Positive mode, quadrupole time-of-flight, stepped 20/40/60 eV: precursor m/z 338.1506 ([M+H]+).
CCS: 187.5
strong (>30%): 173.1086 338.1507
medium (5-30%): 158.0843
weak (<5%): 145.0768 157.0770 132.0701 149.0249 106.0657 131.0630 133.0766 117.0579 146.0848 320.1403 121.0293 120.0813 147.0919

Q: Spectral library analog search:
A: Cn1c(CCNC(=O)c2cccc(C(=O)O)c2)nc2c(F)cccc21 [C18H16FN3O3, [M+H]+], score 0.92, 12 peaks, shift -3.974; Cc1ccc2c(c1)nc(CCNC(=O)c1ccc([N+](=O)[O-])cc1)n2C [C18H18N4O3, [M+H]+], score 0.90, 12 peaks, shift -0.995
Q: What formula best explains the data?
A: C19H19N3O3
Q: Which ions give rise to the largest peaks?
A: 173.1086 C11H13N2+; 158.0843 C10H10N2+; 157.0770 C10H9N2+; 145.0768 C9H9N2+; 132.0701 C8H8N2+
Q: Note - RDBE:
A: 12
Q: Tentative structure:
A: Cc1ccc2c(c1)nc(CCNC(=O)c1ccc(C(=O)O)cc1)n2C
Q: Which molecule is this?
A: 4-{[2-(1,5-dimethyl-1H-1,3-benzodiazol-2-yl)ethyl]carbamoyl}benzoic acid
